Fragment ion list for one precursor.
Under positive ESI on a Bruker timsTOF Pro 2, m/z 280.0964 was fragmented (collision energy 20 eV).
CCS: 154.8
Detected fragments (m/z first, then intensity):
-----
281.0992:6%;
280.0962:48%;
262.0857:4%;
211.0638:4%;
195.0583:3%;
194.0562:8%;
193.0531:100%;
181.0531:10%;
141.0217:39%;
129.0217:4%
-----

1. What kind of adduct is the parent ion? [M+H]+
2. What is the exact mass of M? 279.0887
3. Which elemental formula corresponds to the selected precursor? C12H15ClN5O+
4. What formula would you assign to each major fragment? 193.0531 C10H10ClN2+; 181.0531 C9H10ClN2+; 141.0217 C6H6ClN2+
5. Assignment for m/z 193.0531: C10H10ClN2+
6. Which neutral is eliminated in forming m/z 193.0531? C2H5N3O
7. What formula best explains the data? C12H14ClN5O
8. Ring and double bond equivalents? 8
9. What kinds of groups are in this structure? alcohol; pyridine; pyrrolidine; aryl chloride
10. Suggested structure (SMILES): OC1(Cn2ccnn2)CCN(c2ncccc2Cl)C1
